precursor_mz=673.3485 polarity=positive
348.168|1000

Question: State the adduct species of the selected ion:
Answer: [2M+Na]+
Question: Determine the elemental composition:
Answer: C19H23N3O2
Question: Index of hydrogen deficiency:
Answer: 10
Question: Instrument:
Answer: Bruker timsTOF Pro 2
Question: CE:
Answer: 40 eV
Question: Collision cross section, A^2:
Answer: 274.2
